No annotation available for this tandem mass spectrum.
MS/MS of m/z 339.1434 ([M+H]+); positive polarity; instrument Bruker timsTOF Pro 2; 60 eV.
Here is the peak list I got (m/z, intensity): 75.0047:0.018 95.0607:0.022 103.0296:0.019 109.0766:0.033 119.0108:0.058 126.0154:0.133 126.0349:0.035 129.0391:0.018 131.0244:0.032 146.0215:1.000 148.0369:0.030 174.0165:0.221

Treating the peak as [M+H]+ leaves a neutral of 339.1434 - 1.0073 = 338.1361 Da.
Mass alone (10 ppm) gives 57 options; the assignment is C16H17F3N4O, error +2.0 ppm, RDBE 9.
So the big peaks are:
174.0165 C7H3F3NO+, loss of C9H15N3
146.0215 C6H3F3N+, loss of C10H15N3O
131.0244 C7H3N2O+, loss of C9H15F3N2
126.0154 C6H2F2N+, loss of C10H16FN3O
109.0766 C6H9N2+, loss of C10H9F3N2O
Annotated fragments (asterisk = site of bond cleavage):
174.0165 *C(=O)c1cnccc1C(F)(F)F
146.0215 *c1cnccc1C(F)(F)F
Compound: 3-[4-(1-methyl-1H-pyrazol-5-yl)piperidine-1-carbonyl]-4-(trifluoromethyl)pyridine. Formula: C16H17F3N4O. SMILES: Cn1nccc1C1CCN(C(=O)c2cnccc2C(F)(F)F)CC1.
